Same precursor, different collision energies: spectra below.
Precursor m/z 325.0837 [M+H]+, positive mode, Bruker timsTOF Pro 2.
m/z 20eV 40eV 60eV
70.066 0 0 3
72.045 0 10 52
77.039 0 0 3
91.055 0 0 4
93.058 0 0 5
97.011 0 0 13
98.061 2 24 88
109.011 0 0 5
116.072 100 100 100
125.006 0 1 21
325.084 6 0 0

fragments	125.006 C6H5OS+, 116.072 C5H10NO2+, 98.061 C5H8NO+, 72.045 C3H6NO+
formula	C12H15F3N2O3S
smiles	CC(O)C(=O)NCCN=S(=O)(c1ccccc1)C(F)(F)F
